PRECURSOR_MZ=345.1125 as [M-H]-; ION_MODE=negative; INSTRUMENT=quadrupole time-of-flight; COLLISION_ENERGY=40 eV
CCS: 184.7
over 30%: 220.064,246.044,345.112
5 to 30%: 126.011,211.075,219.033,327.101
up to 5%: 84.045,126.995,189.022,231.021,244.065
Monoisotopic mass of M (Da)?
346.1197
Best-matching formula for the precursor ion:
C17H18ClN4O2-
Fragment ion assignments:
327.101 C17H16ClN4O-, 246.044 C12H9ClN3O-, 220.064 C11H11ClN3-
Propose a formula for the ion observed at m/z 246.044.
C12H9ClN3O-
Neutral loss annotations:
H2O (water) to 327.101
Elemental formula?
C17H19ClN4O2
What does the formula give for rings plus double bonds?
10
Annotated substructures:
amide; lactam; benzene ring; pyrazole; aryl chloride
Substance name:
N-[1-(4-chlorophenyl)-3,4-dimethyl-1H-pyrazol-5-yl]-2-(2-oxopyrrolidin-1-yl)acetamide
Please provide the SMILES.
Cc1nn(-c2ccc(Cl)cc2)c(NC(=O)CN2CCCC2=O)c1C
